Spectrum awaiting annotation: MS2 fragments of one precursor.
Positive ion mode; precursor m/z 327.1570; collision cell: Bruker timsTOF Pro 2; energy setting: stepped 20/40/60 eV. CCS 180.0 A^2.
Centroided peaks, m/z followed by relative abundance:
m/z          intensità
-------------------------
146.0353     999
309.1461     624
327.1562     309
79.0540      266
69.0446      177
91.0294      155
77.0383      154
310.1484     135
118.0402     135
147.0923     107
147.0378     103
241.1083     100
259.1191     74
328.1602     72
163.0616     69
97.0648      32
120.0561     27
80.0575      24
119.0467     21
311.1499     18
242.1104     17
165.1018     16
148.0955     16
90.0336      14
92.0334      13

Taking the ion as [M+H]+, the neutral mass is 327.1570 - 1.0073 = 326.1497 Da.
47 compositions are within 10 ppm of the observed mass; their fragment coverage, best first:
C16H18N6O2 +1.8 ppm, 88%
C13H19FN6O3 -1.7 ppm, 83%
C14H23N4O3P -3.2 ppm, 83%
C11H19ClN10 +4.5 ppm, 68%
The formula C16H18N6O2 best accounts for the observed fragments, at +1.8 ppm and RDBE 11.
My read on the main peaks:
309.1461 C16H17N6O+, loss of water (H2O)
146.0353 C7H4N3O+, loss of C9H15N3O
91.0294 C5H3N2+, loss of C11H16N4O2
79.0540 C6H7+, loss of C10H12N6O2
69.0446 C3H5N2+, loss of C13H14N4O2
Bond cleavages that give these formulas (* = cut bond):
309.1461 *C1CC(Cn2cccn2)CC1NC(=O)c1ccc2ncnn2c1
146.0353 *C(=O)c1ccc2ncnn2c1
91.0294 *C(*)Cn1cccn1
69.0446 *n1cccn1
Name: rac-N-[(1R,2R)-2-hydroxy-4-[(1H-pyrazol-1-yl)methyl]cyclopentyl]-[1,2,4]triazolo[1,5-a]pyridine-6-carboxamide; Formula: C16H18N6O2; SMILES: O=C(NC1CC(Cn2cccn2)CC1O)c1ccc2ncnn2c1
Without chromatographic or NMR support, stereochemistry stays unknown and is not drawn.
